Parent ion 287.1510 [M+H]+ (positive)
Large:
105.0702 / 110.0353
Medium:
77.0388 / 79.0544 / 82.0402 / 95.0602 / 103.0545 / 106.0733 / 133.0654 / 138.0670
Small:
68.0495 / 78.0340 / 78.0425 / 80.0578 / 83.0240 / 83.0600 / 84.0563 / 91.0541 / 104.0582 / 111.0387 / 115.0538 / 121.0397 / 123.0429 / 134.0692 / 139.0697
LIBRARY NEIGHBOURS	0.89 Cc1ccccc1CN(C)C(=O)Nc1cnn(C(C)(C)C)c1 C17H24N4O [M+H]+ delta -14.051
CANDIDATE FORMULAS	C9H24Cl2N6 (-0.8 ppm), C12H19FN4O3 (-1.4 ppm), C15H18N4O2 (+2.6 ppm), C12H24F2O3S (+8.0 ppm); 22 CHNOPSFCl formulas within 10 ppm
FORMULA	C15H18N4O2
SMILES	CCn1cc(NC(=O)NC2CCOc3ccccc32)cn1
INSTRUMENT	Bruker timsTOF Pro 2
COLLISION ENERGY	60 eV
CCS	172.2
